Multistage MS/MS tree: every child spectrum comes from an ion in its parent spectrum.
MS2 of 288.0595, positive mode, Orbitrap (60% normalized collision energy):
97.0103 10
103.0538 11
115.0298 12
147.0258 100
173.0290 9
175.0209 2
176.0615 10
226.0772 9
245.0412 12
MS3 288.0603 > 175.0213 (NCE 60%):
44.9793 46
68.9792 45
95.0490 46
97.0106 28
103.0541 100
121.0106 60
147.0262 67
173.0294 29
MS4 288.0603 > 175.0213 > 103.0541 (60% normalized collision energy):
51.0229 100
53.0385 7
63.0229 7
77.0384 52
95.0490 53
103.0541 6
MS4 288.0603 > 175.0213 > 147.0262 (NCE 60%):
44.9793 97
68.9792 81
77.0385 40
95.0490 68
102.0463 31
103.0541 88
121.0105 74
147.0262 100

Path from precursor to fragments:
C14H11FN3OS+ -(C4H4FN3)-> C10H7OS+ -(CO)-> C9H7S+
- What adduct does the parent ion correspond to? [M+H-H2O]+
- So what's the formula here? C14H12FN3O2S
- 2D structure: OC(CNc1ncc(F)cn1)(c1ccoc1)c1cccs1
